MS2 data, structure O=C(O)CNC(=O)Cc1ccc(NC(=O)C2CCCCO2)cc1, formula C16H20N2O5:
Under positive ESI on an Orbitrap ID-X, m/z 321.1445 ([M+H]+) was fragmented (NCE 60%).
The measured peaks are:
Product m/z:
41.0384 43.0177 57.0332 57.0696 67.0539 85.0644 106.0647 134.0597
Int.:
4 12 3 30 31 87 100 4
ion:
[C3H5+] [C2H3O+] [C3H5O+] [C4H9+] [C5H7+] [C5H9O+] [C7H8N+] [C8H8NO+]
